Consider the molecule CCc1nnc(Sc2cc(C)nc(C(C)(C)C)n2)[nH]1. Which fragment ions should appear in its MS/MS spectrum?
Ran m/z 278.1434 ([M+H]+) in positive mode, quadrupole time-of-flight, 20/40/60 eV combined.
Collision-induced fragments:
108.0561:9 133.0766:6 135.0824:8 139.1237:7 150.1047:8 191.1297:9 219.1610:7 278.1442:100
